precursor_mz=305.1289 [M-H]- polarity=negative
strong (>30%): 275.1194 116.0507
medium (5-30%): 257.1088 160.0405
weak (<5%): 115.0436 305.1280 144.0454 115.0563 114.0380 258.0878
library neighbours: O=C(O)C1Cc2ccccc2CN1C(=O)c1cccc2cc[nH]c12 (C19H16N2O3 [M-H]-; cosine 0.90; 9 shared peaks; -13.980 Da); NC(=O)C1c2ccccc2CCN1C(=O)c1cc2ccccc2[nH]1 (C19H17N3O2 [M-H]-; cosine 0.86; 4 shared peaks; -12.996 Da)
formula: C19H18N2O2
precursor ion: C19H17N2O2-
fragments: 275.1194 C18H15N2O-; 257.1088 C18H13N2-; 116.0507 C8H6N-
neutral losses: CH2O (formaldehyde) to 275.1194
smiles: O=C(c1cccc2cc[nH]c12)N1CCc2ccccc2C1CO
name: [2-(1H-indole-7-carbonyl)-1,2,3,4-tetrahydroisoquinolin-1-yl]methanol
instrument: Bruker timsTOF Pro 2
collision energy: stepped 20/40/60 eV
ccs: 171.2
